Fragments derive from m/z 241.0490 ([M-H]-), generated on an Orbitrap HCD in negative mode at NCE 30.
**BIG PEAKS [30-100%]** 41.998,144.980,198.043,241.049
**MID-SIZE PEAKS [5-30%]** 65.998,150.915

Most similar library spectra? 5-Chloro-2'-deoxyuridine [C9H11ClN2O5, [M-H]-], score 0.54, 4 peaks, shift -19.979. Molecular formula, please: C9H11ClN4O2. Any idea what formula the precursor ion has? C9H10ClN4O2-. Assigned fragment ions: 198.043 C8H9ClN3O-, 144.980 C4H2ClN2O2-. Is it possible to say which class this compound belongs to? Organoheterocyclic compounds > Diazines > Pyrimidines and pyrimidine derivatives. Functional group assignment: pyrimidine; aryl chloride. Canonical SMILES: N=C1CCCN1Cc1nc(O)nc(O)c1Cl. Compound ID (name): Tipiracil.
